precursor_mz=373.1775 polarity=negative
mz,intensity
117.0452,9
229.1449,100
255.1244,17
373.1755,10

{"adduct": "[M-H]-", "formula": "C21H22N6O", "smiles": "CN1CCC(NC(=O)Nc2ccc(C#N)cc2)CC1c1nc2ccccc2[nH]1", "name": "Glasdegib", "instrument": "Orbitrap ID-X", "collision_energy": "NCE 20"}
